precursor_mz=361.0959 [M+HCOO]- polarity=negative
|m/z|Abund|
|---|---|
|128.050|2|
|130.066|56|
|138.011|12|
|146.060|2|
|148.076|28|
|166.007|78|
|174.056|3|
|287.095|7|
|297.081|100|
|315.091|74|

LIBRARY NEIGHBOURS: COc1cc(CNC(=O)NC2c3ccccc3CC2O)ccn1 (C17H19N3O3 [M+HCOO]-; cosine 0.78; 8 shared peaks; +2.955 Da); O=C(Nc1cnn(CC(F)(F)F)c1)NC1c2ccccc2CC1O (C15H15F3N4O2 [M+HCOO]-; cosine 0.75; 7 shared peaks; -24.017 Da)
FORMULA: C17H17ClN2O2
SMILES: O=C(NCc1cccc(Cl)c1)NC1c2ccccc2CC1O
NAME: 1-[(3-chlorophenyl)methyl]-3-[(1S,2R)-2-hydroxy-2,3-dihydro-1H-inden-1-yl]urea
INSTRUMENT: Bruker timsTOF Pro 2
COLLISION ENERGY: 20/40/60 eV combined
CCS: 187.8
